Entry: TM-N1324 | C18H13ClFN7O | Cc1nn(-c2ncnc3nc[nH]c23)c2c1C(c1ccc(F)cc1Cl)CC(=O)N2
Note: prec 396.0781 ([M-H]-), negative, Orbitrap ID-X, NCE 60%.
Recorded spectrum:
ms2 <- data.frame(mz = c(117.0201, 133.0390, 134.0466, 144.0308, 148.0510, 158.0470, 183.0421, 223.0491, 224.0454, 224.0673, 225.0520, 266.0786),
  intensity = c(13, 11, 6, 5, 6, 5, 4, 5, 4, 7, 4, 100))
